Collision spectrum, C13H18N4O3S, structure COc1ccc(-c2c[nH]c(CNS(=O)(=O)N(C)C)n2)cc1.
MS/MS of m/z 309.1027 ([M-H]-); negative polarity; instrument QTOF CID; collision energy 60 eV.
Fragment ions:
strong (>30%): 77.9648 [NO2S-] 78.9725 [HNO2S-] 123.0230 [C2H7N2O2S-]
medium (5-30%): 79.9807 [H2NO2S-]
weak (<5%): 63.9624 [O2S-]
